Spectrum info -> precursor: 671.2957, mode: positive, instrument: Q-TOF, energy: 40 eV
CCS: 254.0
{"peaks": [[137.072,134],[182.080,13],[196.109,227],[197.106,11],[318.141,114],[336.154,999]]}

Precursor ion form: [2M+H]+. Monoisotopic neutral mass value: 335.1445. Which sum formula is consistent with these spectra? C17H19F2N3O2. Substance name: 5-(2,5-difluorophenyl)-1-[1-(propan-2-yl)-1H-imidazole-4-carbonyl]pyrrolidin-3-ol. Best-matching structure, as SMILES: CC(C)n1cnc(C(=O)N2CC(O)CC2c2cc(F)ccc2F)c1.
